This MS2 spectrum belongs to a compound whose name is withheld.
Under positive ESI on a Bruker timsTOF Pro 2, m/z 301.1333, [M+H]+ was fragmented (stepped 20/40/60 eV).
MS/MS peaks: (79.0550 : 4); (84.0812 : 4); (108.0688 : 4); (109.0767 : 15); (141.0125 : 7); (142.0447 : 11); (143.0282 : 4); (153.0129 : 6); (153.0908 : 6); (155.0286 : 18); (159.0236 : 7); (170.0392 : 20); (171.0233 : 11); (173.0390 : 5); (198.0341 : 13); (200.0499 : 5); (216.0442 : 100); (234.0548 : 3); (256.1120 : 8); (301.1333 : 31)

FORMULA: C12H20N4O3S
SMILES: C1CC1N(CC)S(=O)(=O)c1c(C)nn(CC(N)=O)c1C
